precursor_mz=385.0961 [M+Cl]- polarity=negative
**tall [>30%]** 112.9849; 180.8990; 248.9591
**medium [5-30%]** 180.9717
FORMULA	C20H18N2O4
PRECURSOR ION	C20H18ClN2O4-
INSTRUMENT	Orbitrap ID-X
COLLISION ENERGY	15% (normalized)
